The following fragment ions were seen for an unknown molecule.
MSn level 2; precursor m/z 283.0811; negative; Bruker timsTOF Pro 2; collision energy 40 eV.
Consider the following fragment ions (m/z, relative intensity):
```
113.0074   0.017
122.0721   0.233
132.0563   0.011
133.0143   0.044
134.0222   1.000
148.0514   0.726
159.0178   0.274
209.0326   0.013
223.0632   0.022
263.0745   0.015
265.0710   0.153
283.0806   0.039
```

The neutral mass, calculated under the [M-H]- assumption, is 283.0811 + 1.0073 = 284.0884 Da.
Note: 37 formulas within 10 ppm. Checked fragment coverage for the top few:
C12H11F3N4O -0.4 ppm, 99%
C9H12N6O5 +5.1 ppm, 98%
C10H16F3N2O2P -6.2 ppm, 99%
C10H13FN6OS +9.9 ppm, 99%
Equal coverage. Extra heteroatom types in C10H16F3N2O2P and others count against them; C12H11F3N4O stands (-0.4 ppm, RDBE 8).
My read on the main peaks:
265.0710 C12H8F3N4-, loss of water (H2O)
159.0178 C6H2F3N2-, loss of C6H8N2O
148.0514 C7H6N3O-, loss of C5H4F3N
134.0222 C5H3F3N-, loss of C7H7N3O
122.0721 C6H8N3-, loss of C6H2F3NO
The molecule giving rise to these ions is O=C(Nc1cc(C2CC2)n[nH]1)c1ccc(C(F)(F)F)[nH]1 (C12H11F3N4O).
